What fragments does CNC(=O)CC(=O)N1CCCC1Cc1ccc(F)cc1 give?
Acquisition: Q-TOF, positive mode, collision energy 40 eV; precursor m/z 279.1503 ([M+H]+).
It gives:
strong (>30%): 109.045 [C7H6F+] 135.061 [C9H8F+] 206.098 [C12H13FNO+]
medium (5-30%): 100.039 [C4H6NO2+] 161.077 [C11H10F+] 163.092 [C11H12F+] 178.103 [C11H13FN+] 180.119 [C11H15FN+] 188.088 [C12H11FN+]
weak (<5%): 82.065 [C5H8N+] 83.029 115.054 [C9H7+] 123.024 123.061 [C8H8F+] 133.045 [C9H6F+] 146.052 [C10H7F+] 148.069 [C10H9F+] 163.056 [C10H8FO+]
